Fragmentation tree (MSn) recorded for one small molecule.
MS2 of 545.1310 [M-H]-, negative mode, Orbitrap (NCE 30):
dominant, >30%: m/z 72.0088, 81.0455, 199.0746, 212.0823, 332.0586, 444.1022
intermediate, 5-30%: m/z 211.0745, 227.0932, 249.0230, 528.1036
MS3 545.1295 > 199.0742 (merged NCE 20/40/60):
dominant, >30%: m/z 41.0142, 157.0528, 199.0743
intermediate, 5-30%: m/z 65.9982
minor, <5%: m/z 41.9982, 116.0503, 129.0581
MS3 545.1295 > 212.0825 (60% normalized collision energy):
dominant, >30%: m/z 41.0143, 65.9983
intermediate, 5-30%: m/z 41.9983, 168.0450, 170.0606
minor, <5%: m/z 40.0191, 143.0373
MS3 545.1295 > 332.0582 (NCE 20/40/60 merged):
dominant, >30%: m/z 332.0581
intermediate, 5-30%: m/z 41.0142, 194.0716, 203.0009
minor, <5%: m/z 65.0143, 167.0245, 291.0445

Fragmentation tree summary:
C25H21ClF3N6O3- -(C13H11ClF3N3O2)-> C12H10N3O-
Question: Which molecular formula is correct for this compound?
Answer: C25H22ClF3N6O3
Question: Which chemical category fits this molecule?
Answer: Amino acids, peptides, and analogues
Question: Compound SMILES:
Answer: Cc1ccn(-c2cc(Cl)ccc2C(Oc2cc(-c3ccc(CC(N)C(=O)O)cc3)nc(N)n2)C(F)(F)F)n1
Question: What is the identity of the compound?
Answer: Telotristat
